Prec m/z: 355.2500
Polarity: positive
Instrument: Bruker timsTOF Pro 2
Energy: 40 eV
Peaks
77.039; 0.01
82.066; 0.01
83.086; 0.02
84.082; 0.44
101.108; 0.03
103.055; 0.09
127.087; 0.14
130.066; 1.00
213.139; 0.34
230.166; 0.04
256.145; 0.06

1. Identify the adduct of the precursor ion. [M+H]+
2. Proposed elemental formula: C21H30N4O
3. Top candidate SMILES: CC(c1cccc(C#N)c1)N1CCC(NC(=O)NC2CCCCC2)CC1
